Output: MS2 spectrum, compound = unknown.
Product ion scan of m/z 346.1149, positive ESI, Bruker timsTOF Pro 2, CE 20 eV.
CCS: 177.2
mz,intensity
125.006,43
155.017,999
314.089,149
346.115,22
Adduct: [M+H]+
Neutral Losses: CH4O (methanol) to 314.089
Formula: C15H23NO4S2
Smiles: COCc1csc(C(=O)N2CCS(=O)(=O)CC2C(C)(C)C)c1
